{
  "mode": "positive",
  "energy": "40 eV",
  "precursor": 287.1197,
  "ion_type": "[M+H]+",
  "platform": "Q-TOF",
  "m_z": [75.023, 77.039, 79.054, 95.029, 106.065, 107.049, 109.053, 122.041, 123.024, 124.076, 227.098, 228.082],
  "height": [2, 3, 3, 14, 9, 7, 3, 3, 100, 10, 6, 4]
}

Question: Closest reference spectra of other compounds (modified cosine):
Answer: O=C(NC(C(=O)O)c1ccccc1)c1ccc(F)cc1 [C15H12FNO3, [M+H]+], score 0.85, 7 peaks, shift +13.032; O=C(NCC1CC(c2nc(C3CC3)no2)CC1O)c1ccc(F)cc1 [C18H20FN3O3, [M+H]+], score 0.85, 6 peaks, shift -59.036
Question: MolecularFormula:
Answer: C16H15FN2O2
Question: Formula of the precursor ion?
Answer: C16H16FN2O2+
Question: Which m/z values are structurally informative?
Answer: 77.039 = phenyl
Question: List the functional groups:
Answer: amide, benzene ring, aryl fluoride
Question: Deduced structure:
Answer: CC(=O)Nc1cccc(NC(=O)c2ccccc2F)c1C
